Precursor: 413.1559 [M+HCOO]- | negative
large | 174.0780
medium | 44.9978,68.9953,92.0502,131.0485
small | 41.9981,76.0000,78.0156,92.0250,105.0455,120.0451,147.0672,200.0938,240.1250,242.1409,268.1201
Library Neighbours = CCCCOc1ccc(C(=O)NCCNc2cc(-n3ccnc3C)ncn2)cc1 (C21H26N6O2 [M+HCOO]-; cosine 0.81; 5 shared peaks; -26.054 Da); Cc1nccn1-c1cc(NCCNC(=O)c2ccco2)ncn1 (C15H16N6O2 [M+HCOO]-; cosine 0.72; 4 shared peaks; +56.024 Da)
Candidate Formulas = C26H21FO (+0.1 ppm), C16H19F3N6O (+1.2 ppm), C17H30ClFO3S (-3.1 ppm); 40 CHNOPSFCl formulas within 5 ppm
Formula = C16H19F3N6O
Fragments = 268.1201 C14H14N5O-; 174.0780 C8H8N5-; 92.0502 C6H6N-; 68.9953 CF3-
Groups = amide, piperidine, pyrazole, trifluoromethyl
Smiles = Cn1nccc1-c1ccc(N2CCC(C(=O)NCC(F)(F)F)CC2)nn1
Instrument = Orbitrap ID-X
Collision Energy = NCE 60
